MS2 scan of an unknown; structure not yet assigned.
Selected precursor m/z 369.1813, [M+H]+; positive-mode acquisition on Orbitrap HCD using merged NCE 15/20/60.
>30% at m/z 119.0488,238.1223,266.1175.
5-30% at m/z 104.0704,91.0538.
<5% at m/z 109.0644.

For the [M+H]+ case the neutral comes to 369.1813 - 1.0073 = 368.1740 Da.
My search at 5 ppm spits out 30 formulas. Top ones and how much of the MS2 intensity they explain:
C14H24N8O2S -0.7 ppm, 77%
C21H24N2O4 +1.1 ppm, 100%
C16H25ClN6O2 +3.5 ppm, 77%
C15H25N6O3P +3.9 ppm, 100%
Equal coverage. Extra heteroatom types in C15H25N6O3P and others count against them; C21H24N2O4 stands (+1.1 ppm, RDBE 11).
Fragments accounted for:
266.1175 C17H16NO2+, loss of C4H9NO2
238.1223 C16H16NO+, loss of C5H9NO3
119.0488 C8H7O+, loss of C13H18N2O3
104.0704 C4H10NO2+, loss of C17H15NO2
91.0538 C7H7+, loss of C14H18N2O4; benzyl/tropylium
So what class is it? Hybrid peptides
So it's COC(=O)CCNC(=O)C(Cc1ccccc1)NC(=O)c1ccc(C)cc1, which fits C21H24N2O4.
